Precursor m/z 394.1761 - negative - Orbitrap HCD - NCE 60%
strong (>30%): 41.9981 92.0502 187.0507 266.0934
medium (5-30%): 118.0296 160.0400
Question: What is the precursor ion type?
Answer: [M-H]-
Question: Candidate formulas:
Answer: C19H29ClF3NO2 (-1.3 ppm), C22H28ClF2NO (+1.6 ppm), C22H25N3O4 (-2.9 ppm), C14H27ClFN7O3 (-3.6 ppm); 43 CHNOPSFCl formulas within 5 ppm
Question: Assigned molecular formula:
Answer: C22H25N3O4
Question: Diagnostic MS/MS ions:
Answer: 41.9981 = cyanate
Question: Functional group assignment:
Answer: amide, benzene ring, pyridine
Question: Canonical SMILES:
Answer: CCOC1CC(NC(=O)c2cccc(NC(=O)c3cccnc3)c2)C12CCCO2
